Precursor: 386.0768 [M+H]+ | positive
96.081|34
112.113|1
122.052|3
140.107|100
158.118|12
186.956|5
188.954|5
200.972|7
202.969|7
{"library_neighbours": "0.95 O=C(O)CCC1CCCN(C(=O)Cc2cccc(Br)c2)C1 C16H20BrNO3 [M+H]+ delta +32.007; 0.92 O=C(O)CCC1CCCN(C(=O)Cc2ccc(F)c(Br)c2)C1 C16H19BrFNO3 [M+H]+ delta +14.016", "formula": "C17H21BrFNO3", "fragments": "200.972 C8H7BrF+, 186.956 C7H5BrF+, 158.118 C8H16NO2+, 140.107 C8H14NO+, 122.052 C8H7F+, 96.081 C6H10N+", "smiles": "O=C(O)CCC1CCCN(C(=O)CCc2ccc(Br)cc2F)C1", "name": "3-{1-[3-(4-bromo-2-fluorophenyl)propanoyl]piperidin-3-yl}propanoic acid", "instrument": "Bruker timsTOF Pro 2", "collision_energy": "40 eV", "ccs": "173.0"}
